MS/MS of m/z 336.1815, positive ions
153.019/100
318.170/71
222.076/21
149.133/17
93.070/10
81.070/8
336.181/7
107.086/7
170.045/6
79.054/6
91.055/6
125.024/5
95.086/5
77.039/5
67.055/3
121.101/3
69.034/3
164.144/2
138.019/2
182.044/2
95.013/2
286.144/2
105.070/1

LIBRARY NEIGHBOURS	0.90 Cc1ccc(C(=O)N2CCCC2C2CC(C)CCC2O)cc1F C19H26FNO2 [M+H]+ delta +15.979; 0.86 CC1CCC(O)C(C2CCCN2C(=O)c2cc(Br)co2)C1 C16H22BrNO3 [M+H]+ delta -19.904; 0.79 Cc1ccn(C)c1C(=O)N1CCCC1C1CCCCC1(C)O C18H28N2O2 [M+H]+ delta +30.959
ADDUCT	[M+H]+
NEUTRAL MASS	335.1733
CANDIDATE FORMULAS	C11H22F5N5O (-0.7 ppm), C11H23ClFN9 (-2.0 ppm), C18H25NO5 (+2.8 ppm); 25 CHNOPSFCl formulas within 10 ppm
FORMULA	C18H25NO5
FRAGMENTS	318.170 C18H24NO4+; 222.076 C11H12NO4+; 170.045 C7H8NO4+; 153.019 C7H5O4+; 149.133 C11H17+; 107.086 C8H11+; 93.070 C7H9+; 81.070 C6H9+
SMILES	COC(=O)c1ccc(C(=O)N2CCCC2C2CC(C)CCC2O)o1
INSTRUMENT	Bruker timsTOF Pro 2
COLLISION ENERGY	stepped 20/40/60 eV
CCS	181.3
